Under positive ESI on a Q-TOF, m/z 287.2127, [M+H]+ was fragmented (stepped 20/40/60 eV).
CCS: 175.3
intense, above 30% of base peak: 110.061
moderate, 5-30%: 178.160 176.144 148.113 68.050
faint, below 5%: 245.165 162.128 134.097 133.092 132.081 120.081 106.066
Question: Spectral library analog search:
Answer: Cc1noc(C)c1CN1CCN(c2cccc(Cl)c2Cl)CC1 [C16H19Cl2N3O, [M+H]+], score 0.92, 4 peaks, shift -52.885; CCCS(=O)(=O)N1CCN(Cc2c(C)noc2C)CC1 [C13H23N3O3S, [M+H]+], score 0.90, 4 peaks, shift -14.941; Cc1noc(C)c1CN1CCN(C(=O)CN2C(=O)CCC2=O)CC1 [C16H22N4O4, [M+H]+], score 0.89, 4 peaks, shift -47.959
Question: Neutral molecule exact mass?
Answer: 286.2045
Question: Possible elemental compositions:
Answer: C15H27FN2O2 (-0.8 ppm), C16H31O2P (-2.6 ppm), C18H26N2O (+3.2 ppm), C11H23FN8 (+8.6 ppm), C15H30N2OS (-8.6 ppm); 8 CHNOPSFCl formulas within 10 ppm
Question: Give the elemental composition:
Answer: C18H26N2O
Question: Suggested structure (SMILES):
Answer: Cc1noc(C)c1CNc1ccc(C(C)C)cc1C(C)C
